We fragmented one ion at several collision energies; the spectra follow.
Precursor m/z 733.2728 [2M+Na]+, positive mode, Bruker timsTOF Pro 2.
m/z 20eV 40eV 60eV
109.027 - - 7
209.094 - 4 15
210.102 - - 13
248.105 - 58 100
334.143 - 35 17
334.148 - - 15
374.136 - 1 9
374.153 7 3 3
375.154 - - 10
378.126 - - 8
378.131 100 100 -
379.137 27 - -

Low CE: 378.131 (C20H21NNaO5+) most intense. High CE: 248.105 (C15H15NNaO+) most intense.
Dominant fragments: 378.131 C20H21NNaO5+; 248.105 C15H15NNaO+
Proposed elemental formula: C20H21NO5
Translate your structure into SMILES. COC(C)(C(=O)O)C(=O)NCc1ccc(-c2ccc3c(c2)CCO3)cc1
Best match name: 2-({[4-(2,3-dihydro-1-benzofuran-5-yl)phenyl]methyl}carbamoyl)-2-methoxy-2-methylacetic acid
